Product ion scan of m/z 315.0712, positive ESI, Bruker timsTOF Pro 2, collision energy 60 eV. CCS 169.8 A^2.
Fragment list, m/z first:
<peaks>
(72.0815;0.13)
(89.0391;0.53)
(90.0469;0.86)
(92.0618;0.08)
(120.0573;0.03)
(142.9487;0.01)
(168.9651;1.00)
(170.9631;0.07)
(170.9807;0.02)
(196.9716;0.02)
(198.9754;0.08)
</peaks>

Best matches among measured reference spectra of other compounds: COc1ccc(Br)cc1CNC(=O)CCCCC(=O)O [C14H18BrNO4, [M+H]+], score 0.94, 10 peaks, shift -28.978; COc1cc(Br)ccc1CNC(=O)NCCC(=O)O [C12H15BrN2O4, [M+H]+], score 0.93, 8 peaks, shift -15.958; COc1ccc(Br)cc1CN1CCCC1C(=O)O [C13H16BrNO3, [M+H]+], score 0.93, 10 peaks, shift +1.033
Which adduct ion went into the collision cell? [M+H]+
Which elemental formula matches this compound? C13H19BrN2O2
Can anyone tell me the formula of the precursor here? C13H20BrN2O2+
Which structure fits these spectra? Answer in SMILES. COc1ccc(Br)cc1CNC(=O)C(N)C(C)C
